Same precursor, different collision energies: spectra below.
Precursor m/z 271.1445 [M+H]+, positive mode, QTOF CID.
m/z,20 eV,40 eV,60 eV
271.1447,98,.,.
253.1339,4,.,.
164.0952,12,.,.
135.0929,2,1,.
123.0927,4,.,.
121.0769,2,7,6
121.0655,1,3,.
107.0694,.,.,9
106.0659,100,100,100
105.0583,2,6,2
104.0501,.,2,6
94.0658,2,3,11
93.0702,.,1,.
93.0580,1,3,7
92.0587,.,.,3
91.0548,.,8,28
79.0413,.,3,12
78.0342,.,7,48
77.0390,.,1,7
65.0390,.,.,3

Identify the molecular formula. C16H18N2O2
SMILES: Cc1ccccc1OCC(=O)NCCc1ccccn1
Title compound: 2-(2-methylphenoxy)-N-[2-(pyridin-2-yl)ethyl]acetamide
